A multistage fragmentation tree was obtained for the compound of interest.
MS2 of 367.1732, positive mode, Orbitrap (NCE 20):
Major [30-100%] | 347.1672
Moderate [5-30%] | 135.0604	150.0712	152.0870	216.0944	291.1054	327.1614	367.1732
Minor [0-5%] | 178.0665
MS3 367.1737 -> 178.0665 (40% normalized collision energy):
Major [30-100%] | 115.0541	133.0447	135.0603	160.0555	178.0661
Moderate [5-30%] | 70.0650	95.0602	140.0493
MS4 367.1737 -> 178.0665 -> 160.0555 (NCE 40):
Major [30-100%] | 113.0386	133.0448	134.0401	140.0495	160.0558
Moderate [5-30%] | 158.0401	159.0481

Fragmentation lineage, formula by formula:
C18H22F3N4O+ -(C8H13F2N3)-> C10H9FNO+ -(H2O)-> C10H7FN+
Question: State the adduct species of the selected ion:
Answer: [M+H]+
Question: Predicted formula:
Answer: C18H21F3N4O
Question: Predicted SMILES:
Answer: CC(C)Cn1ncc(NC(=O)N2CCc3cc(F)ccc3C2)c1C(F)F
